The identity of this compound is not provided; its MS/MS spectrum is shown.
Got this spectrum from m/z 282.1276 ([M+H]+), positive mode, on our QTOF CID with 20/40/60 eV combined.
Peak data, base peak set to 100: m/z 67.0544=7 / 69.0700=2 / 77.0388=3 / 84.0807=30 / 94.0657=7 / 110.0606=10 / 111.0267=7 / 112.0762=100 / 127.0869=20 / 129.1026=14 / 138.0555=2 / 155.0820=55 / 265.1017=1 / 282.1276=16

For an [M+H]+ ion, the uncharged species has mass 282.1276 - 1.0073 = 281.1203 Da.
20 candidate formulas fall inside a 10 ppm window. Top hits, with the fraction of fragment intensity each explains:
C13H19N3O2S +1.9 ppm, 100%
C10H20FN3O3S -2.2 ppm, 98%
C8H14F3N7O -3.1 ppm, 75%
C10H17F2N3O4 +5.7 ppm, 95%
C13H16FN3O3 +9.8 ppm, 97%
The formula C13H19N3O2S best accounts for the observed fragments, at +1.9 ppm and RDBE 6.
Given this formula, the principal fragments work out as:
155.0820 C7H11N2O2+, loss of C6H9NS
129.1026 C6H13N2O+, loss of C7H7NOS
127.0869 C6H11N2O+, loss of C7H9NOS
112.0762 C6H10NO+, loss of C7H10N2OS
110.0606 C6H8NO+, loss of C7H12N2OS
94.0657 C6H8N+, loss of C7H12N2O2S
84.0807 C5H10N+, loss of C8H10N2O2S; tetrahydropyridinium (piperidine type)
Putative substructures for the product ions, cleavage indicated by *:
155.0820 *C(=O)N1CCC(C(N)=O)CC1
129.1026 *N1CCC(C(N)=O)CC1
127.0869 *N1CCC(C(N)=O)CC1
84.0807 *C1CCN(*)CC1
Top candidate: N1-[2-(thiophen-2-yl)ethyl]piperidine-1,4-dicarboxamide, C13H19N3O2S, SMILES NC(=O)C1CCN(C(=O)NCCc2cccs2)CC1
